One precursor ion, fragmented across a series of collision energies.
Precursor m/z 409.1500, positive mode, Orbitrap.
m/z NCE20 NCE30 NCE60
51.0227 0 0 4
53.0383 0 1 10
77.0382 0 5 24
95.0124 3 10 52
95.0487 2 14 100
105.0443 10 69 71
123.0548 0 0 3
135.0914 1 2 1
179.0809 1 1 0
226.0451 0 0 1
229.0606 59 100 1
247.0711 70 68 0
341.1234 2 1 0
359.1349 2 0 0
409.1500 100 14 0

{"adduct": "[M+H]+", "fragments": "229.0606 C12H9N2O3+; 105.0443 C6H5N2+; 95.0124 C5H3O2+; 77.0382 C6H5+; 53.0383 C4H5+", "formula": "C21H20N4O5", "smiles": "COc1cc(=O)n(-c2ccccc2)nc1C(=O)N1CCN(C(=O)c2ccco2)CC1"}
